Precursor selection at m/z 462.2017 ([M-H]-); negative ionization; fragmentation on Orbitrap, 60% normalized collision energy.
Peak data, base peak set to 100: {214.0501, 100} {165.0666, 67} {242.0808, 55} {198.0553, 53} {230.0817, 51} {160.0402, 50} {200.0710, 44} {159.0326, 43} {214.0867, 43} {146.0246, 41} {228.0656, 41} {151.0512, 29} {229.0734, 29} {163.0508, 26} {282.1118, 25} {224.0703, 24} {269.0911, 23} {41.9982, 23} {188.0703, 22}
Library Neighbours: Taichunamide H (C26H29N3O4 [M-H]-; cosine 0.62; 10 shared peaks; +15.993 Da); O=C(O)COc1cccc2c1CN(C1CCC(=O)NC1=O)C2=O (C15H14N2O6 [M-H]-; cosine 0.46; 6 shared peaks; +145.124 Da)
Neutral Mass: 463.2107
Candidate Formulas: C16H35FN3O9P (-1.1 ppm), C18H39ClNO8P (-2.6 ppm), C22H33N5O2S2 (+3.0 ppm), C26H29N3O5 (-3.8 ppm); 91 CHNOPSFCl formulas within 5 ppm
Formula: C26H29N3O5
Groups: lactam; alcohol; benzene ring; piperazine; pyrrolidine
Smiles: CC1(C)C=Cc2c(ccc3c2[N+]([O-])=C2C3(O)CC34NC(=O)C5(CCCN5C3=O)CC4C2(C)C)O1
Name: (-)-Notoamide U
Main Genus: Aspergillus
